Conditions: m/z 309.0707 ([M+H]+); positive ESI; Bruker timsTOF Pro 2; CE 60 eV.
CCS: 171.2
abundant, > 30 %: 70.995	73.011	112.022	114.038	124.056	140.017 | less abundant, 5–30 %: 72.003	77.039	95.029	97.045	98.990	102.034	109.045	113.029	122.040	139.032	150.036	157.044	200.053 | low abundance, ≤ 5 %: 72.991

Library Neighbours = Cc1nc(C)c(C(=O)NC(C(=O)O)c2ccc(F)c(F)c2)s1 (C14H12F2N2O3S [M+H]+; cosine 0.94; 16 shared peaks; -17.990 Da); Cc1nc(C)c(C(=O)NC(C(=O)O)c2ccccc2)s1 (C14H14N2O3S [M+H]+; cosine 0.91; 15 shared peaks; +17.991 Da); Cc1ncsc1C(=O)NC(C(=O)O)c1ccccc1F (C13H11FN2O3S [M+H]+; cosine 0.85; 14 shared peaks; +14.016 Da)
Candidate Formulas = C8H13ClN6O5 (-0.6 ppm), C14H13FN2O3S (+1.1 ppm), C13H15ClF2O4 (+2.4 ppm), C10H17F4O2PS (+3.6 ppm), C8H15F3N2O5S (-6.3 ppm); 76 CHNOPSFCl formulas within 10 ppm
Formula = C14H13FN2O3S
Fragments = 124.056 C7H7FN+, 122.040 C7H5FN+, 114.038 C5H8NS+, 113.029 C5H7NS+, 112.022 C5H6NS+, 109.045 C7H6F+, 97.045 C6H6F+, 95.029 C6H4F+
Diagnostic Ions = 109.045 = fluorobenzyl
Smiles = Cc1nc(C)c(C(=O)NC(C(=O)O)c2ccccc2F)s1
